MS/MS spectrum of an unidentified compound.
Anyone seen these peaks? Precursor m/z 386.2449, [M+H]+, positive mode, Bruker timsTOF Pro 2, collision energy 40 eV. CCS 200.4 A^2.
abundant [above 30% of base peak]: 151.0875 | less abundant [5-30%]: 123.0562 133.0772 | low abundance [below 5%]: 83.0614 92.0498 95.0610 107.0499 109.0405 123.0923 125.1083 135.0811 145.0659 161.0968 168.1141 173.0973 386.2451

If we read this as [M+H]+, the neutral should be 386.2449 - 1.0073 = 385.2376 Da.
44 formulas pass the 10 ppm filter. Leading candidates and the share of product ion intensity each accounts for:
C15H31N9OS +1.0 ppm, 100%
C22H31N3O3 +2.8 ppm, 100%
C16H32N7O2P +5.5 ppm, 100%
Coverage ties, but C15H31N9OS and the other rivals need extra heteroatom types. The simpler C22H31N3O3 is right (+2.8 ppm; RDBE 9).
Breaking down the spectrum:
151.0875 C8H11N2O+, loss of C14H21NO2
133.0772 C8H9N2+, loss of C14H23NO3
123.0923 C7H11N2+, loss of C15H21NO3
123.0562 C6H7N2O+, loss of C16H25NO2
Which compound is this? N-{[4-(4-ethoxyphenyl)oxan-4-yl]methyl}-1-methyl-3-(propan-2-yl)-1H-pyrazole-4-carboxamide, C22H31N3O3, SMILES CCOc1ccc(C2(CNC(=O)c3cn(C)nc3C(C)C)CCOCC2)cc1.
Isomers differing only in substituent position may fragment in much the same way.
